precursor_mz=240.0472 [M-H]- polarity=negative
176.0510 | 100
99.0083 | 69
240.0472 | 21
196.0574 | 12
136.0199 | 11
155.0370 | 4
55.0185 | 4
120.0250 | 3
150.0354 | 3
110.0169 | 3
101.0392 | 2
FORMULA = C11H9F2NO3
FRAGMENTS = 196.0574 C10H8F2NO-; 176.0510 C10H7FNO-; 155.0370 C10H5NO-; 136.0199 C7H3FNO-; 99.0083 C4H3O3-
GROUPS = carboxylic acid; lactam; benzene ring; aryl fluoride
SMILES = O=C(O)C1CC(=O)N(c2c(F)cccc2F)C1
NAME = 1-(2,6-difluorophenyl)-5-oxopyrrolidine-3-carboxylic acid
INSTRUMENT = Orbitrap ID-X
COLLISION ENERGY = NCE 20/30/60 merged
